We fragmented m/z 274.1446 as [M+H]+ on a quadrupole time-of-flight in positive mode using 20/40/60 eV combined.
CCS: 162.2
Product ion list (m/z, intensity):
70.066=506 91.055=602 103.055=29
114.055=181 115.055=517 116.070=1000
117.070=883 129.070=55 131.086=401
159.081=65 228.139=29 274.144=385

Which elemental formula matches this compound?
C16H19NO3
Predicted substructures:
carboxylic acid; amide; benzene ring; pyrrolidine
Enter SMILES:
C=CC(CC(=O)N1CCCC1C(=O)O)c1ccccc1
